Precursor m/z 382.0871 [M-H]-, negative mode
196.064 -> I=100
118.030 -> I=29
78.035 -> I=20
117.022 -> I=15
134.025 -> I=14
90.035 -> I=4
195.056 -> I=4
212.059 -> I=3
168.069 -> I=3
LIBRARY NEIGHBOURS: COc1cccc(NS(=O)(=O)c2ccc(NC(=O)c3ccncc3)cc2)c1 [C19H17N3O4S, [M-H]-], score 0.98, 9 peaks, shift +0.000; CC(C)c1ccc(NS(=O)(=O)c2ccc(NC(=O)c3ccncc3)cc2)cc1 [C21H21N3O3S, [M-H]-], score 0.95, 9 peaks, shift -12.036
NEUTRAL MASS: 383.0940
FORMULA: C19H17N3O4S
SMILES: COc1ccccc1NS(=O)(=O)c1ccc(NC(=O)c2ccncc2)cc1
INSTRUMENT: Bruker timsTOF Pro 2
COLLISION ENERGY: 60 eV
CCS: 186.6
